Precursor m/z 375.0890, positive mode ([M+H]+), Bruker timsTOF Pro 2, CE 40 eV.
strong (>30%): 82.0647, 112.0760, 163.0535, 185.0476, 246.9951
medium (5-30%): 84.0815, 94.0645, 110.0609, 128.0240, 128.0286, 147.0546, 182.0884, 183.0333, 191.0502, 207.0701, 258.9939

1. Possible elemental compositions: C8H18ClF3N4O7 (+0.3 ppm), C14H19ClN4O4S (+0.5 ppm), C22H14O6 (+7.2 ppm), C17H15ClN4O4 (+9.5 ppm); 160 CHNOPSFCl formulas within 10 ppm
2. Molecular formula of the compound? C14H19ClN4O4S
3. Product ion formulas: 185.0476 C8H10ClN2O+, 163.0535 C5H11N2O2S+, 147.0546 C8H7N2O+, 112.0760 C6H10NO+, 110.0609 C6H8NO+, 94.0645 C6H8N+, 84.0815 C5H10N+, 82.0647 C5H8N+
4. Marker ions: 84.0815 = tetrahydropyridinium (piperidine type)
5. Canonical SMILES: CNC(=O)c1cc(NC(=O)C2CCN(S(N)(=O)=O)CC2)ccc1Cl
